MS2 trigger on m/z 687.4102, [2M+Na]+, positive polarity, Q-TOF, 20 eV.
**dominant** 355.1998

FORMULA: C19H28N2O3
